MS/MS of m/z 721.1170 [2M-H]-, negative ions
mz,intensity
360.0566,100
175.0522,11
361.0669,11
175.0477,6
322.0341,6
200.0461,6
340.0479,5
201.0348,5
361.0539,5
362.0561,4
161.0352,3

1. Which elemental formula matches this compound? C17H13ClFN3O3
2. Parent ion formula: C34H25Cl2F2N6O6-
3. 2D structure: O=C(Cn1c(=O)[nH]c(=O)c2ccccc21)NCc1ccc(Cl)cc1F
4. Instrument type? Bruker timsTOF Pro 2
5. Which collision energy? 40 eV
6. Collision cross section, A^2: 248.6
